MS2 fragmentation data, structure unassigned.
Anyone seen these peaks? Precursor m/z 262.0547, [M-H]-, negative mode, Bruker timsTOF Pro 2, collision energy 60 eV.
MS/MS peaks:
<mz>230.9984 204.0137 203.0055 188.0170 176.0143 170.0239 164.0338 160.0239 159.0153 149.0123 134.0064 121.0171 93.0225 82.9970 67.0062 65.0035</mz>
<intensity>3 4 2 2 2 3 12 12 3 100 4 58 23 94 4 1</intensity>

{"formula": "C13H13NO3S", "smiles": "COc1cc(NC(=O)c2ccsc2)cc(OC)c1"}
